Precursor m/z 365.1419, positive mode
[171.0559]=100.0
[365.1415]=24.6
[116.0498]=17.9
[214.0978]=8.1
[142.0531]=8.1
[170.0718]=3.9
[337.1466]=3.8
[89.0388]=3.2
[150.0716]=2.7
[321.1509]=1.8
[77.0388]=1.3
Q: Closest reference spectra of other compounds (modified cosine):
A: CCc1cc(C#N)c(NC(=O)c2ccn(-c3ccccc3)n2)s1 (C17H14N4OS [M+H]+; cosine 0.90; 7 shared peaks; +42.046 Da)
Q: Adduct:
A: [M+H]+
Q: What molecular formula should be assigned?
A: C20H17FN4O2
Q: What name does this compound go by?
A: 1-(3-fluorophenyl)-4-(1-phenyl-1H-pyrazole-3-carbonyl)piperazin-2-one
Q: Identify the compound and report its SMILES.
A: O=C(c1ccn(-c2ccccc2)n1)N1CCN(c2cccc(F)c2)C(=O)C1
Q: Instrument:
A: Bruker timsTOF Pro 2
Q: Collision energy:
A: 20/40/60 eV combined
Q: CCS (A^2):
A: 190.2
